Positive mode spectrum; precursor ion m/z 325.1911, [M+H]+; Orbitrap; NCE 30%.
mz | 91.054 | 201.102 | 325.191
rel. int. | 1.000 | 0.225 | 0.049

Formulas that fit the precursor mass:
C20H24N2O2 (+0.1 ppm), C11H26FN6O2P (-0.2 ppm), C10H22F2N8O2 (+1.4 ppm), C13H24N8S (-2.0 ppm), C15H27F3N2S (-2.7 ppm); 14 CHNOPSFCl formulas within 5 ppm
Molecular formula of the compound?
C20H24N2O2
Formula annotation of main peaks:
201.102 C12H13N2O+; 91.054 C7H7+
Are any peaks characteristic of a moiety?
91.054 = benzyl/tropylium
What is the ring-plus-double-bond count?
10
Q: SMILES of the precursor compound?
O=C(CCC1CCCC1)Nc1ncccc1OCc1ccccc1
